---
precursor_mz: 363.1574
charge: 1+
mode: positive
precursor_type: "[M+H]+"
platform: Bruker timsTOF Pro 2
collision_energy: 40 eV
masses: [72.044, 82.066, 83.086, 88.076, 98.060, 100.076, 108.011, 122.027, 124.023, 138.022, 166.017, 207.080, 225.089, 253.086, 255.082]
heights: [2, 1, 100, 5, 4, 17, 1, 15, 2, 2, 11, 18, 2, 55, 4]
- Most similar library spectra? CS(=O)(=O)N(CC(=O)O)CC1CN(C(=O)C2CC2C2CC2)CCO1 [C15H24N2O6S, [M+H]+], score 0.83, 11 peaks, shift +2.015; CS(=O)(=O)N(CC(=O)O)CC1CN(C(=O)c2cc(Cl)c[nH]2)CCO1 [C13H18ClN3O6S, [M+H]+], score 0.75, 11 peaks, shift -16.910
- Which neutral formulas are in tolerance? C10H20FN10O2P (+2.5 ppm), C15H26N2O6S (-2.9 ppm), C12H28Cl2N4O4 (+3.8 ppm), C14H18F4N6O (+6.4 ppm); 88 CHNOPSFCl formulas within 10 ppm
- What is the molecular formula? C15H26N2O6S
- Annotated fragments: 253.086 C8H17N2O5S+, 100.076 C5H10NO+, 83.086 C6H11+
- Assigned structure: CS(=O)(=O)N(CC(=O)O)CC1CN(C(=O)C2CCCCC2)CCO1
- Putative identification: 2-{N-[(4-cyclohexanecarbonylmorpholin-2-yl)methyl]methanesulfonamido}acetic acid
